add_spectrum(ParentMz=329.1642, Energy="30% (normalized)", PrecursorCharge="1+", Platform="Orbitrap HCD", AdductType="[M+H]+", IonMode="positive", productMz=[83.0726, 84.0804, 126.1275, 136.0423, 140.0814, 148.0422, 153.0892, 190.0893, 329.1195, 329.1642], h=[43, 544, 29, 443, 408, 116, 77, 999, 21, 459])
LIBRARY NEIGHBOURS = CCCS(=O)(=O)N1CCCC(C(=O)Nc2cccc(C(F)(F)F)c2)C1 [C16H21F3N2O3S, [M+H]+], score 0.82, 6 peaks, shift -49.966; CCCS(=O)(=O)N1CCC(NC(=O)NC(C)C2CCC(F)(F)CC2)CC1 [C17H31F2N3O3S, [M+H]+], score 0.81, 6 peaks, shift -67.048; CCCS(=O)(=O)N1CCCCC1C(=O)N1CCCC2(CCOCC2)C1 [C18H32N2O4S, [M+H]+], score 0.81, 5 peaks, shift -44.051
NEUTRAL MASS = 328.1569
FORMULA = C14H24N4O3S
FRAGMENTS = 190.0893 C8H16NO2S+, 153.0892 C7H11N3O+, 148.0422 C5H10NO2S+, 140.0814 C6H10N3O+, 136.0423 C4H10NO2S+, 84.0804 C5H10N+, 83.0726 C5H9N+
SMILES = CCCS(=O)(=O)N1CCCC(Oc2nccnc2N(C)C)C1
